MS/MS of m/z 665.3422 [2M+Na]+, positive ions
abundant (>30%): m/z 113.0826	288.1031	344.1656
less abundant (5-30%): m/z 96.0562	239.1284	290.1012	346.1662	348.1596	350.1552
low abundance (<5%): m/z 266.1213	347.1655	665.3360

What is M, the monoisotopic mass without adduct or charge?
321.1763
Top-ranked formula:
C18H27NO2S
Determine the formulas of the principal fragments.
344.1656 C18H27NNaO2S+, 288.1031 C14H19NNaO2S+, 113.0826 C6H11NO+, 96.0562 C6H8O+
Inferred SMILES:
CC(C)(C)S(=O)Cc1cccc(NC(=O)C2CCCCC2)c1
Which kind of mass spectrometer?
Bruker timsTOF Pro 2
Collision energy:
stepped 20/40/60 eV
CCS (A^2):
254.7
